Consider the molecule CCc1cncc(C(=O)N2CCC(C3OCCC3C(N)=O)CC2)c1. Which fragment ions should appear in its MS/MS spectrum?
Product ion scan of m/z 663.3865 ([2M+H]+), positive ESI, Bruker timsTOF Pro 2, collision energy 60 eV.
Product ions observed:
106.0647 5 C7H8N+
134.0606 42 C8H8NO+
152.0713 5 C8H10NO2+
164.1072 4 C10H14NO+
180.1030 5 C10H14NO2+
181.1339 13 C10H17N2O+
197.1276 5 C10H17N2O2+
315.1720 26 C18H23N2O3+
332.1976 100 C18H26N3O3+
